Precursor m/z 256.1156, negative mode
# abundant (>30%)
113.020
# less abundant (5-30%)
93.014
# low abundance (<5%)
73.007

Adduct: [M-H]-
Candidate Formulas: C13H17F2NO2 (+0.5 ppm), C16H19NS (-3.7 ppm), C16H16FNO (+5.0 ppm), C8H20FN3O3S (+7.5 ppm), C19H15N (+9.4 ppm); 12 CHNOPSFCl formulas within 10 ppm
Formula: C13H17F2NO2
Groups: amide, alcohol, benzene ring, aryl fluoride
Smiles: CC(C)C(C)(O)CNC(=O)c1ccc(F)c(F)c1
Instrument: Bruker timsTOF Pro 2
Collision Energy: 40 eV
Ccs: 167.0
